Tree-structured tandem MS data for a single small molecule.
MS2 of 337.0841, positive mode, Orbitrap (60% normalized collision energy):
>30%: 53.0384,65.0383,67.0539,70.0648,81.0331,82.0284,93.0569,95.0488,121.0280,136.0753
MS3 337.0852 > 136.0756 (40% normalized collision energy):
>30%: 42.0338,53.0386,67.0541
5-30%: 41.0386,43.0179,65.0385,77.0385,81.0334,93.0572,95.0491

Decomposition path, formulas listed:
C15H17N2O5S+ -(C7H7NO4S)-> C8H10NO+
Question: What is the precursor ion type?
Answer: [M+H]+
Question: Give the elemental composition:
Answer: C15H16N2O5S
Question: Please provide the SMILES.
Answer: c1(C2CCCN2S(=O)(=O)c2ccccc2C(=O)O)cc(C)no1
